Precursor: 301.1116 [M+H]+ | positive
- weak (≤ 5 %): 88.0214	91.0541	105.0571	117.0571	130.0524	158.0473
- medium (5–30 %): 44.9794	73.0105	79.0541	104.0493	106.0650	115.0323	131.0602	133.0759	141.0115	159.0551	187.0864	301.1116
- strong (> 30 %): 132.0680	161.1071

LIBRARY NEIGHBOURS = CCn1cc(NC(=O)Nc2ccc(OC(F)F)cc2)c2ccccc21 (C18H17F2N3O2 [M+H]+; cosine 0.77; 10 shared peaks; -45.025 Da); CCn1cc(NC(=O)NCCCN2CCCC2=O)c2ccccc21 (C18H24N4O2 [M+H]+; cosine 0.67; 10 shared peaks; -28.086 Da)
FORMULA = C15H16N4OS
RDBE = 10
SMILES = CCn1cc(NC(=O)Nc2nc(C)cs2)c2ccccc21
INSTRUMENT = Orbitrap ID-X, MSn scans merged into one pseudo-MS2
COLLISION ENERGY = NCE 15/20/40/60 merged
